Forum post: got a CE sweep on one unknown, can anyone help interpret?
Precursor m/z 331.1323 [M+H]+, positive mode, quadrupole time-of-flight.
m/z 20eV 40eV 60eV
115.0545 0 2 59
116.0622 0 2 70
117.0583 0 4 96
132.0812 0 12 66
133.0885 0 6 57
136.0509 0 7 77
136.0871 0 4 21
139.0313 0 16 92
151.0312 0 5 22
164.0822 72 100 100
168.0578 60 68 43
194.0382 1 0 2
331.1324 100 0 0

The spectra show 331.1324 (C17H20ClN4O+) as the strongest signal at low energy, with 164.0822 (C8H10N3O+) taking its place at high energy.
FORMULA	C17H19ClN4O
SMILES	c1ccc(Cl)c2c1CN(C(=O)Nc1cc(C3CC3)n(C)n1)CC2
NAME	5-chloro-N-(5-cyclopropyl-1-methyl-1H-pyrazol-3-yl)-1,2,3,4-tetrahydroisoquinoline-2-carboxamide
